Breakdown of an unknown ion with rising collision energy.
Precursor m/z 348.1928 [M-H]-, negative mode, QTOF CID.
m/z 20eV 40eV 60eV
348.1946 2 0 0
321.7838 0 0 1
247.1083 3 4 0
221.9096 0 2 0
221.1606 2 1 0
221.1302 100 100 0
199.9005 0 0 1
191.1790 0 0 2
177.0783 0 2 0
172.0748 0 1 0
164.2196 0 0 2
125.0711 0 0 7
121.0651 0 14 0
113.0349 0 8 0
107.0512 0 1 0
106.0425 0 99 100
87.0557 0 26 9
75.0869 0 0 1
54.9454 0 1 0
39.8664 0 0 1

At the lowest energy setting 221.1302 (C12H17N2O2-) is the base peak; at the highest, 106.0425 (C5H4N3-) is.
Q: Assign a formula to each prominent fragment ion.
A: 221.1302 C12H17N2O2-; 121.0651 C8H9O-; 106.0425 C5H4N3-; 87.0557 C3H7N2O-
Q: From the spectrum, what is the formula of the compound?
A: C18H27N3O4
Q: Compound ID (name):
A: (2S)-N-[2-(4-methoxyphenyl)ethyl]-2-({[(oxolan-2-yl)methyl]carbamoyl}amino)propanamide
Q: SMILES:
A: c1(CCNC(=O)C(C)NC(=O)NCC2CCCO2)ccc(OC)cc1
